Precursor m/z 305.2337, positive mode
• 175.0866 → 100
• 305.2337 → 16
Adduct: [M+H]+
Formula: C17H28N4O
Precursor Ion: C17H29N4O+
Fragments: 175.0866 C10H11N2O+
Smiles: CCN(CC)CCCNCc1ccc2c(c1)n(C)c(=O)n2C
Instrument: Orbitrap ID-X
Collision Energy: 15% (normalized)
